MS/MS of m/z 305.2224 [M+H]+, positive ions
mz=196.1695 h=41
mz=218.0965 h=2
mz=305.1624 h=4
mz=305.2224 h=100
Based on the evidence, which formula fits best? C18H28N2O2. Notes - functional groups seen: tertiary amine, pyridine, piperidine. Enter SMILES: Cc1cnccc1OCC1CCN(CC2CCCOC2)CC1. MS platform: Orbitrap ID-X. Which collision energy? NCE 20%.
